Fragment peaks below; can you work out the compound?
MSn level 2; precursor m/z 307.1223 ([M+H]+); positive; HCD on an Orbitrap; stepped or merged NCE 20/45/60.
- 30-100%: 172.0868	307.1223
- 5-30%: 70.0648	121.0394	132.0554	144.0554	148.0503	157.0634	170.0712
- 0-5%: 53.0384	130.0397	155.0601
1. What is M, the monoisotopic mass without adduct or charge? 306.1150
2. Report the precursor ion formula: C14H19N4O2S+
3. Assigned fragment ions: 172.0868 C10H10N3+; 170.0712 C10H8N3+; 157.0634 C9H7N3+; 155.0601 C10H7N2+; 144.0554 C8H6N3+; 132.0554 C7H6N3+; 70.0648 C4H8N+
4. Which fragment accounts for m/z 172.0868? C10H10N3+
5. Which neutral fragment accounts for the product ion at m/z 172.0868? C4H9NO2S
6. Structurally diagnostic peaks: 70.0648 = pyrrolinium (proline/pyrrolidine immonium)
7. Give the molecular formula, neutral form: C14H18N4O2S
8. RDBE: 8
9. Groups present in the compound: nitrile; sulfonamide; pyridine; pyrrolidine
10. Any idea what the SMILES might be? CN(C1CCN(c2ccc(C#N)cn2)C1)S(=O)(=O)C1CC1
